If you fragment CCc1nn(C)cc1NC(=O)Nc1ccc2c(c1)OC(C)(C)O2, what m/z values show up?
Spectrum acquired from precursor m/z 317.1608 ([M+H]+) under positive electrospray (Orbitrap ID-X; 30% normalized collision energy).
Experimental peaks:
   Ion m/z  Abundance
   317.163        9.0
   166.086       23.4
   152.082      100.0
   126.103        5.7
   108.044       15.2
